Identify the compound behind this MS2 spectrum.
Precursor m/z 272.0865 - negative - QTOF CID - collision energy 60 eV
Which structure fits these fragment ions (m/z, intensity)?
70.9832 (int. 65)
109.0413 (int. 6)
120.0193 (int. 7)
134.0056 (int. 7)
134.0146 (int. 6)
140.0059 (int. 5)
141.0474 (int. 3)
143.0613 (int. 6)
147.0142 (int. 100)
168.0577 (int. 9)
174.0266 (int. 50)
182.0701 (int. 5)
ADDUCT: [M-H]-
NEUTRAL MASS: 273.0936
PRECURSOR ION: C14H14N3OS-
FRAGMENTS: 174.0266 C9H6N2S-; 140.0059 C5H4N2OS-
FORMULA: C14H15N3OS
GROUPS: amide; secondary amine; benzene ring; pyrrolidine; thiazole
SMILES: O=C(Nc1cnc(-c2ccccc2)s1)C1CCCN1
NAME: N-(2-phenyl-1,3-thiazol-5-yl)pyrrolidine-2-carboxamide
